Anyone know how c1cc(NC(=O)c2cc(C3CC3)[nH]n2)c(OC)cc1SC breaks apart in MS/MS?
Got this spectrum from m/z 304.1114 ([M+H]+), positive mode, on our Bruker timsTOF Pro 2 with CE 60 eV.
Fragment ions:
Product m/z: 77.0392, 79.0182, 80.0504, 94.9956, 122.9906, 126.0380, 135.0564, 154.0330
abundance: 100, 3, 9, 7, 3, 4, 78, 6
ann: C6H5+, -, -, -, -, C6H8NS+, C7H7N2O+, C7H8NOS+
